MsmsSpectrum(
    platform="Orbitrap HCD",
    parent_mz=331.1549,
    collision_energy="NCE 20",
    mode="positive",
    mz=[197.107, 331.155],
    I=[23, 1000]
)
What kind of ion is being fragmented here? [M+H]+
Neutral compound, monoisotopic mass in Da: 330.1481
Possible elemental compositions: C10H16F2N10O (-0.1 ppm), C20H18N4O (-1.3 ppm), C11H26N2O7S (+4.7 ppm); 26 CHNOPSFCl formulas within 5 ppm
Which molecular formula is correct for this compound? C20H18N4O
Report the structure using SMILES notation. c1cnc2nc(C3CCN(c4nccc5occc45)CC3)ccc2c1
